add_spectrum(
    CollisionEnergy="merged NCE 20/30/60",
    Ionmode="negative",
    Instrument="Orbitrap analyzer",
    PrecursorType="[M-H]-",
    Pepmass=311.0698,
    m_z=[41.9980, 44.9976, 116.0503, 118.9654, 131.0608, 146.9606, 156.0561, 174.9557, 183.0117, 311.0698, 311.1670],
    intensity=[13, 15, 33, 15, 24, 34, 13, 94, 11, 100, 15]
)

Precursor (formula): C16H12ClN4O-
Fragment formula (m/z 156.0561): C9H6N3-
Loss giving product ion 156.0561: C7H6ClNO
Molecular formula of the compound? C16H13ClN4O
Unsaturation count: 12
Notes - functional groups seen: amide; benzene ring; pyridine; imidazole; aryl chloride
Connectivity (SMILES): Cc1nc2ccccn2c1C(=O)NN=Cc1ccccc1Cl
